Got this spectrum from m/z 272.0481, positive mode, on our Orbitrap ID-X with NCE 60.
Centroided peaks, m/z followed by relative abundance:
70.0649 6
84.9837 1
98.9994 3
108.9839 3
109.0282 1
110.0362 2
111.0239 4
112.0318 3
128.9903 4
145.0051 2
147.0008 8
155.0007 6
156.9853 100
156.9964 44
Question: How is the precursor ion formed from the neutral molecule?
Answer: [M+H]+
Question: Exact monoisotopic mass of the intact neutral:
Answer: 271.0411
Question: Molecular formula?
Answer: C12H11ClFNO3
Question: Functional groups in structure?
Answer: carboxylic acid, amide, benzene ring, pyrrolidine, aryl fluoride, aryl chloride
Question: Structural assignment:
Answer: O=C(O)C1CCCN1C(=O)c1cccc(F)c1Cl
